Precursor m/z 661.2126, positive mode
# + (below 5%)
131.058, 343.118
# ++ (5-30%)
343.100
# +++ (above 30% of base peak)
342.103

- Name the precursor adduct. [2M+Na]+
- Proposed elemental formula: C16H15F2N3O2
- Resolved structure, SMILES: Cc1ccc(NC(=O)CCNC(=O)c2c(F)cccc2F)nc1
- Which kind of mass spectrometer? Bruker timsTOF Pro 2
- Energy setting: 20/40/60 eV combined
